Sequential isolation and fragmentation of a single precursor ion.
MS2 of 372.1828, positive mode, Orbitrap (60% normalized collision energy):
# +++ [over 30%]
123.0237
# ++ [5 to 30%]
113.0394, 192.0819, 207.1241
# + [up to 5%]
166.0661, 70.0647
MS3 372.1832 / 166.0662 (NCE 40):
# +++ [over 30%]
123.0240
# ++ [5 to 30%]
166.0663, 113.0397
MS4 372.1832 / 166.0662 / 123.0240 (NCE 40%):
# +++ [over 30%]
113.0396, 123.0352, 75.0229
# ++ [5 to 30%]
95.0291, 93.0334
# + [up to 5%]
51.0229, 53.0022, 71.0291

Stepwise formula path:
C19H23FN5O2+, minus C10H14N4O gives C9H9FNO+, minus C2H5N gives C7H4FO+
ADDUCT	[M+H]+
FORMULA	C19H22FN5O2
SMILES	O=C(c1cccc(F)c1)N1CCN(c2cc(N3CCOCC3)ncn2)CC1
